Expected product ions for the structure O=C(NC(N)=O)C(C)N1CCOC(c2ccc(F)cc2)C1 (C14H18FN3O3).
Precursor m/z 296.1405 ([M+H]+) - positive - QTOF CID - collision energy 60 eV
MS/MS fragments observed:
pk 70.065 128 C4H8N+
pk 77.039 156 C6H5+
pk 101.039 211
pk 103.055 225 C8H7+
pk 109.046 550 C7H6F+
pk 115.055 90 C9H7+
pk 121.046 209 C8H6F+
pk 123.061 246 C8H8F+
pk 126.035 149
pk 127.055 83 C7H8FO+
pk 130.066 141
pk 133.046 381 C9H6F+
pk 135.049 648 C8H6FN+
pk 137.064 52 C8H8FN+
pk 146.041 542 C9H5FN+
pk 146.054 135
pk 147.060 110 C10H8F+
pk 148.057 1000 C9H7FN+
pk 150.072 903 C9H9FN+
pk 162.073 98 C10H9FN+
